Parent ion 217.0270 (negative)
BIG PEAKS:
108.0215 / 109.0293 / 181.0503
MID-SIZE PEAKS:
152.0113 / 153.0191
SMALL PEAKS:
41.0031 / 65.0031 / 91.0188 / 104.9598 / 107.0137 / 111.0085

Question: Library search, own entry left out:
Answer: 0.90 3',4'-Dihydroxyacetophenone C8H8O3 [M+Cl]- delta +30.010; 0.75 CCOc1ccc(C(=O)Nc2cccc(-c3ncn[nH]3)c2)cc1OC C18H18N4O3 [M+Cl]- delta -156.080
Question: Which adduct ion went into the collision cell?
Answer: [M+Cl]-
Question: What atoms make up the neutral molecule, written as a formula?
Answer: C9H10O4
Question: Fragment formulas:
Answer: 181.0503 C9H9O4-, 153.0191 C7H5O4-, 152.0113 C7H4O4-, 109.0293 C6H5O2-, 108.0215 C6H4O2-
Question: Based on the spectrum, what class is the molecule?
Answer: Benzoic acids and derivatives
Question: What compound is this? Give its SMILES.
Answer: CCOC(=O)c1ccc(O)c(O)c1
Question: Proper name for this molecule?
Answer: Ethyl 3,4-dihydroxybenzoate
Question: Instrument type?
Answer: Orbitrap ID-X, MSn scans merged into one pseudo-MS2
Question: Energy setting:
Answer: merged NCE 15/20/40/60
